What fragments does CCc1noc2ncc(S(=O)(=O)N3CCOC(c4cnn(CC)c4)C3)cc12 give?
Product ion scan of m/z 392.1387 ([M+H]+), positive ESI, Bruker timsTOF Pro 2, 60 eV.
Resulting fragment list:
MZ: 125.072 int: 100 assignment: C6H9N2O+
MZ: 150.103 int: 63 assignment: C8H12N3+
MZ: 123.093 int: 49 assignment: C7H11N2+
MZ: 97.041 int: 32 assignment: C4H5N2O+
MZ: 95.061 int: 31 assignment: C5H7N2+
MZ: 97.077 int: 28 assignment: C5H9N2+
MZ: 122.073 int: 24 assignment: C6H8N3+
MZ: 107.061 int: 24 assignment: C6H7N2+
MZ: 109.077 int: 20 assignment: C6H9N2+
MZ: 121.077 int: 19 assignment: C7H9N2+
MZ: 119.025 int: 19 assignment: C6H3N2O+
MZ: 81.046 int: 18 assignment: C4H5N2+
MZ: 120.056 int: 15 assignment: C6H6N3+
MZ: 93.046 int: 13 assignment: C5H5N2+
MZ: 147.056 int: 12 assignment: C8H7N2O+
MZ: 92.014 int: 11 assignment: C5H2NO+
